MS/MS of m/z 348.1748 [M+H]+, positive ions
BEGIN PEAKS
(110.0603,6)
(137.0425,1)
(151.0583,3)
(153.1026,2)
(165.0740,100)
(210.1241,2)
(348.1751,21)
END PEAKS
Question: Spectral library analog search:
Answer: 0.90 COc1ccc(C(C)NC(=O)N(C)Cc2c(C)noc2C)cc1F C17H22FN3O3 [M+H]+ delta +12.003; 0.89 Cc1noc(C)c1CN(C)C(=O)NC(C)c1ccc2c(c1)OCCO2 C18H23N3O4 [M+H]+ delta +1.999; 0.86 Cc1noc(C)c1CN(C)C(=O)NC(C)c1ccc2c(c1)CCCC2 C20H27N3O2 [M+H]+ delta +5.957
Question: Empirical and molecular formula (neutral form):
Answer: C18H25N3O2S
Question: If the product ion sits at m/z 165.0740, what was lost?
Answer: C8H13N3O2
Question: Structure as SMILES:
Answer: CCSc1ccc(C(C)NC(=O)N(C)Cc2c(C)noc2C)cc1
Question: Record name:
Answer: 3-[(3,5-dimethyl-1,2-oxazol-4-yl)methyl]-1-{1-[4-(ethylsulfanyl)phenyl]ethyl}-3-methylurea
Question: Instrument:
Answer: Bruker timsTOF Pro 2
Question: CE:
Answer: 20 eV
Question: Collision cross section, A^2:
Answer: 186.8
